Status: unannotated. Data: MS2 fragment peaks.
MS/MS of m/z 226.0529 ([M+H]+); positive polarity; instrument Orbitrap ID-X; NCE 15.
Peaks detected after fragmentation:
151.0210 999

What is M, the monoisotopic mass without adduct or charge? 225.0460
Ion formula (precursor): C10H12NO3S+
Fragment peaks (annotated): 151.0210 C8H7OS+
Note: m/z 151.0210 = C8H7OS+
What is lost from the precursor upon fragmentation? C2H5NO2 (glycine) to 151.0210
Formula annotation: C10H11NO3S
What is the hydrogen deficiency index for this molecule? 6
Which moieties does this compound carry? carboxylic acid; amide; thiophene
Deduced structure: O=C(O)CNC(=O)c1cc2c(s1)CCC2
